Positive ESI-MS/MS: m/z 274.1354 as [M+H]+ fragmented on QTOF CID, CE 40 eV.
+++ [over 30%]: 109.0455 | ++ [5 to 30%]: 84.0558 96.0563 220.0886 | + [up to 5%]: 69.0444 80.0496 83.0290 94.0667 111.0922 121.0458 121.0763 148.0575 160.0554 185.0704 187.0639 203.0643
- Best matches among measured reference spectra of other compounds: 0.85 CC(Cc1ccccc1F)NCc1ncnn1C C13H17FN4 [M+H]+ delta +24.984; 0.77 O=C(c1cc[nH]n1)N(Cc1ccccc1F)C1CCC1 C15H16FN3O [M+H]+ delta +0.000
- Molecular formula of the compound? C15H16FN3O
- Which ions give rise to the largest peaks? 220.0886 C11H11FN3O+; 109.0455 C7H6F+; 84.0558 C3H6N3+
- Structure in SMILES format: C1CC1Cn1cc(NC(=O)Cc2ccccc2F)cn1
